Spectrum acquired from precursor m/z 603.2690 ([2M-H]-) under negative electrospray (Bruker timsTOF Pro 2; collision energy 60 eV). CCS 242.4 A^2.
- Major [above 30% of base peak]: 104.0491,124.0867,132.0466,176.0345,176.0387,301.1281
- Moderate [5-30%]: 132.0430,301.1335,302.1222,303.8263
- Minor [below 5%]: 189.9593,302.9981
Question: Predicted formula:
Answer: C15H18N4O3
Question: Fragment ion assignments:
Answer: 176.0345 C9H6NO3-, 132.0466 C8H6NO-, 124.0867 C6H10N3-, 104.0491 C7H6N-
Question: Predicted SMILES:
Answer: Cc1nn(C)c(C)c1NC(=O)NCc1cccc(C(=O)O)c1
